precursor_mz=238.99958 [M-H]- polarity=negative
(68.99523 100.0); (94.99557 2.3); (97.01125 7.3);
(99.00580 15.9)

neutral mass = 240.0068
candidate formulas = C7H10Cl2N2O3 (0.0 ppm), C8H7F3O3S (+0.2 ppm), C5H8F4O4S (-4.5 ppm); 13 CHNOPSFCl formulas within 5 ppm
formula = C8H7F3O3S
precursor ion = C8H6F3O3S-
fragments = 99.00580 C2H2F3O-; 97.01125 C5H5S-; 68.99523 CF3-
smiles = O=C(O)c1ccc(COCC(F)(F)F)s1
name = 5-[(2,2,2-trifluoroethoxy)methyl]thiophene-2-carboxylic acid
instrument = Orbitrap ID-X
collision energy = NCE 60%
